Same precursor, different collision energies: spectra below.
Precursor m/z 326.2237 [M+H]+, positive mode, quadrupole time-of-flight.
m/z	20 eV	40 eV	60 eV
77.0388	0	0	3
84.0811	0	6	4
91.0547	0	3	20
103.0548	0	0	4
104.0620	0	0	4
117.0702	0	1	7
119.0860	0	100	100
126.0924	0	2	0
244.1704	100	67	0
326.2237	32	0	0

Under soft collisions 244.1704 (C16H22NO+) leads; under hard collisions 119.0860 (C9H11+) leads.
Which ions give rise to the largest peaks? 244.1704 C16H22NO+; 119.0860 C9H11+; 91.0547 C7H7+
Which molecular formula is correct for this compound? C20H27N3O
Identify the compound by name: 3-(2,4-dimethylphenyl)-1-{2-[(2-methyl-1H-imidazol-1-yl)methyl]pyrrolidin-1-yl}propan-1-one
Structure, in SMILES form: Cc1ccc(CCC(=O)N2CCCC2Cn2ccnc2C)c(C)c1
